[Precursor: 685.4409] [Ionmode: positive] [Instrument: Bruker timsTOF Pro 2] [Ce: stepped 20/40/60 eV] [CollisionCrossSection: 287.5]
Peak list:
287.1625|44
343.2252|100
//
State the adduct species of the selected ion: [2M+H]+. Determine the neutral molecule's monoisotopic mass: 342.2168. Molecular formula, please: C18H26N6O. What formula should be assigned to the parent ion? C36H53N12O2+. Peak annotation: 343.2252 C18H27N6O+, 287.1625 C14H19N6O+. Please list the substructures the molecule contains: amide; pyrazole. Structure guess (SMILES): n12c(C)nnc1CCC(NC(=O)c1cc(C3CC3)n(C(C)(C)C)n1)C2.
